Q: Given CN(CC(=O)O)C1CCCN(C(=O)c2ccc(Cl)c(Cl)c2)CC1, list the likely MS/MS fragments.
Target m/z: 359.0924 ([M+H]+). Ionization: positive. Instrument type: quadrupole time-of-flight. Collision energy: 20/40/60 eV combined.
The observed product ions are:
Dominant (> 30 %): 172.9563, 270.0452
Intermediate (5–30 %): 144.9610, 359.0926
